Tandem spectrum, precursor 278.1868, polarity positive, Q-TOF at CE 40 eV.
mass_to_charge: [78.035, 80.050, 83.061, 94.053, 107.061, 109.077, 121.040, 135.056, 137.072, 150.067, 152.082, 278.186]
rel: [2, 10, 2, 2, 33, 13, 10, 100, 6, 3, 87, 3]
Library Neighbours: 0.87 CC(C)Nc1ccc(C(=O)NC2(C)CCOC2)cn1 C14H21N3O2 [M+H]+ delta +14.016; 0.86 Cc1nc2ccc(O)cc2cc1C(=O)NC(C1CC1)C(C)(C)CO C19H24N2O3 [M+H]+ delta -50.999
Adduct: [M+H]+
Formula: C15H23N3O2
Smiles: CCC(NC(=O)c1ccc(NC)nc1)C1CCOCC1
